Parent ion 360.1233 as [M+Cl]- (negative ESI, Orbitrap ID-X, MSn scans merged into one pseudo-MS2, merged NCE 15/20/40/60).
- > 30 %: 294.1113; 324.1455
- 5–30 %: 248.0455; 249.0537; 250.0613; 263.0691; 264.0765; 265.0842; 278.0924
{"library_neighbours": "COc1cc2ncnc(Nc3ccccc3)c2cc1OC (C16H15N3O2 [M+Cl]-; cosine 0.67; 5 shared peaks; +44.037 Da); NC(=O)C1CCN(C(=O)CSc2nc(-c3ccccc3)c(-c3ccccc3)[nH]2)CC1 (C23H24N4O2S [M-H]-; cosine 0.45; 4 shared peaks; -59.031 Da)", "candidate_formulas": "C17H19N5O2 (+0.1 ppm), C9H20F5N5O2 (+0.6 ppm), C17H27NOS2 (+1.5 ppm), C14H28FNO2S2 (-2.0 ppm), C12H20ClN9 (+2.7 ppm); 15 CHNOPSFCl formulas within 5 ppm", "formula": "C17H19N5O2", "fragments": "324.1455 C17H18N5O2-, 278.0924 C16H12N3O2-, 250.0613 C14H8N3O2-, 248.0455 C14H6N3O2-", "neutral_losses": "ClH (hydrogen chloride) to 324.1455", "smiles": "NCCNc1ccc(NCCN)c2c1C(=O)c1ccncc1C2=O", "name": "Pixantrone"}
